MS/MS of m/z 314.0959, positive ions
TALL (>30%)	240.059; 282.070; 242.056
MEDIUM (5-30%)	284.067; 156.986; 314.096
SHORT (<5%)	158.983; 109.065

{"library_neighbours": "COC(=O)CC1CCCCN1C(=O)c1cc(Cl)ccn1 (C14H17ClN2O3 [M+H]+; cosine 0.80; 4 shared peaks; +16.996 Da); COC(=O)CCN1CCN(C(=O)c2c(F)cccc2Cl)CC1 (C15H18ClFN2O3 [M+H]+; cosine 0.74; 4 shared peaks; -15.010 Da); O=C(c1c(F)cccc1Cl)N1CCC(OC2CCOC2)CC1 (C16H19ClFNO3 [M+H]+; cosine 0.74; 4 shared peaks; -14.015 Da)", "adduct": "[M+H]+", "neutral_mass": "313.0881", "formula": "C15H17ClFNO3", "groups": "ester; amide; methoxy; benzene ring; piperidine; aryl fluoride; aryl chloride", "smiles": "COC(=O)CC1CCCCN1C(=O)c1cc(Cl)ccc1F", "name": "methyl 2-[1-(5-chloro-2-fluorobenzoyl)piperidin-2-yl]acetate", "instrument": "Bruker timsTOF Pro 2", "collision_energy": "20 eV", "ccs": "166.2"}
